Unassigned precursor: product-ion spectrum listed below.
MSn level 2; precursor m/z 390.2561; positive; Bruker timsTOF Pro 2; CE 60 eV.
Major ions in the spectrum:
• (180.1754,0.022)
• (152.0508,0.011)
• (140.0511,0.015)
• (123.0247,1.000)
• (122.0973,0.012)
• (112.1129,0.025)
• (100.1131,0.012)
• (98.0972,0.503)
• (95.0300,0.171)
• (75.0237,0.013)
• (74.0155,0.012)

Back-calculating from [M+H]+, 390.2561 - 1.0073 yields a neutral mass of 389.2488 Da.
Of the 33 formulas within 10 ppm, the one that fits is C22H32FN3O2 (+2.5 ppm, RDBE 8).
What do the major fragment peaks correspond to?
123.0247 C7H4FO+, loss of C15H29N3O
98.0972 C6H12N+, loss of C16H21FN2O2
95.0300 C6H4F+, loss of C16H29N3O2
Identified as O=C(NCCC(=O)N1CCC(CN2CCCCCC2)CC1)c1ccc(F)cc1 (molecular formula C22H32FN3O2).
